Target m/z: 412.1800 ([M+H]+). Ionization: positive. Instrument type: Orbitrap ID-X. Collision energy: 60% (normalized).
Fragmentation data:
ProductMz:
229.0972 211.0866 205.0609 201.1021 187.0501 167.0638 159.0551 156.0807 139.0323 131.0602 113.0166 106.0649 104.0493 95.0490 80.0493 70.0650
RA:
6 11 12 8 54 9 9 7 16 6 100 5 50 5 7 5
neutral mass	411.1729
precursor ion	C21H26N5O2S+
formula	C21H25N5O2S
groups	amide, benzene ring, piperidine, pyrazole, thiazole
smiles	CCCOc1cn(-c2ccccc2)nc1C(=O)NC1CCN(c2nccs2)CC1
